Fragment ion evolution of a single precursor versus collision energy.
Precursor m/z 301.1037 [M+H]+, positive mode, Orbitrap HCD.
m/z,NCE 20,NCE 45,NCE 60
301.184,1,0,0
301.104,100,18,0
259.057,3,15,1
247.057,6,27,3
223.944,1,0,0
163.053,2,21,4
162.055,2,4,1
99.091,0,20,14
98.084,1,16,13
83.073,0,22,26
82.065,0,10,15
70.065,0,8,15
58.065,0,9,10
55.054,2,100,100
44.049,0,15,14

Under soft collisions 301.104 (C13H21N2O2S2+) leads; under hard collisions 55.054 (C4H7+) leads.
- Annotate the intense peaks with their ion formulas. 259.057 C10H15N2O2S2+, 247.057 C9H15N2O2S2+, 163.053 C5H11N2O2S+, 99.091 C5H11N2+, 98.084 C5H10N2+, 83.073 C5H9N+, 82.065 C5H8N+, 70.065 C4H8N+
- What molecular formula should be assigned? C13H20N2O2S2
- Inferred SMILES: O=S(=O)(c1cccs1)N1CCCN(C2CCC2)CC1
- What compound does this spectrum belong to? 1-cyclobutyl-4-(thiophen-2-ylsulfonyl)-1,4-diazepane
